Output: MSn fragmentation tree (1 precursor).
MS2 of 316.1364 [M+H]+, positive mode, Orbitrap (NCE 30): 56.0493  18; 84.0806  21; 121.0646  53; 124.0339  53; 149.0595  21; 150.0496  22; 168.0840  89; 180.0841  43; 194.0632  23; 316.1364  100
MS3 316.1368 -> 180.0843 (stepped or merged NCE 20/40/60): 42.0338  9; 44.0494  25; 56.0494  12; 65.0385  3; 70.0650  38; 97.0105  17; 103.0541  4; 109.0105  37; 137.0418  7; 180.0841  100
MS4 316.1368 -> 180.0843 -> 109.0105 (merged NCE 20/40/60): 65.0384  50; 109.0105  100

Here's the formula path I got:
C18H22NO2S+ -(C8H8O2)-> C10H14NS+ -(C4H9N)-> C6H5S+
{"formula": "C18H21NO2S", "smiles": "Cc1ccccc1OCC(=O)N1CCC(c2ccsc2)CC1"}
